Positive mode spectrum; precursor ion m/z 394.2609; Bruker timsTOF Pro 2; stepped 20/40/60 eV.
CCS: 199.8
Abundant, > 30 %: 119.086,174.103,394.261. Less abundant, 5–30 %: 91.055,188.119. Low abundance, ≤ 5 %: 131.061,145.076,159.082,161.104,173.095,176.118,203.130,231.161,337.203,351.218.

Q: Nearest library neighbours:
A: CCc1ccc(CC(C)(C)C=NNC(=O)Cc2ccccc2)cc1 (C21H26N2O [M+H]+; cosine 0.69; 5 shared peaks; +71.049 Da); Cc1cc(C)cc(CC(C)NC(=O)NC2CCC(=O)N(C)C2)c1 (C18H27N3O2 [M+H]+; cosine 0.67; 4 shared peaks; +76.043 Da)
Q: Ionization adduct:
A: [M+H]+
Q: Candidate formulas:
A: C23H31N5O (+1.9 ppm), C15H32F5N5O (+2.3 ppm), C22H36ClN3O (-2.7 ppm), C15H35N7O3S (+3.6 ppm), C22H35NO5 (+5.3 ppm); 25 CHNOPSFCl formulas within 10 ppm
Q: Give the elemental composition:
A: C23H31N5O
Q: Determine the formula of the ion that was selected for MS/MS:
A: C23H32N5O+
Q: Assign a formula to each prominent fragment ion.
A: 351.218 C21H27N4O+; 188.119 C11H14N3+; 174.103 C10H12N3+; 119.086 C9H11+; 91.055 C7H7+
Q: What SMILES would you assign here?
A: CN1CC(c2ccnc(N(C)C)n2)C2(C1)CN(C(=O)C(C)(C)c1ccccc1)C2
